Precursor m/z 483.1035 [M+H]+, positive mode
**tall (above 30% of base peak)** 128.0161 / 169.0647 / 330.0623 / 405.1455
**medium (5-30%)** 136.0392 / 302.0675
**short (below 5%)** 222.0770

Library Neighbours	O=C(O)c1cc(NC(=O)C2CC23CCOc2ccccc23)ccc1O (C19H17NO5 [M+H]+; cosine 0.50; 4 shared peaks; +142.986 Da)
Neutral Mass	482.0970
Candidate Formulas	C23H18N2O10 (+0.2 ppm), C24H22N2O5S2 (-1.6 ppm), C20H18F4N6S2 (-1.7 ppm), C13H23F4N6O3PS2 (+3.2 ppm); 238 CHNOPSFCl formulas within 5 ppm
Formula	C24H22N2O5S2
Fragments	405.1455 C23H21N2O5+, 330.0623 C17H16NO2S2+, 302.0675 C16H16NOS2+, 169.0647 C12H9O+, 128.0161 C5H6NOS+
Smiles	C(C)(=Cc1ccccc1)C=C1SC(=S)N(CCCC(=O)Nc2ccc(C(=O)O)c(O)c2)C1=O
Instrument	Orbitrap ID-X
Collision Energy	NCE 20%
